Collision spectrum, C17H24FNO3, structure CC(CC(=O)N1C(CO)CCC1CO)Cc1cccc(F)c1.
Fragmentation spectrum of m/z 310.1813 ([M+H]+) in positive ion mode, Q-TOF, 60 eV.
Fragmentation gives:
77.0393 <0.03>
79.0541 <0.03>
83.0295 <0.09>
103.0547 <0.02>
109.0451 <1.00>
114.0919 <0.04>
132.1017 <0.04>
146.0531 <0.16>
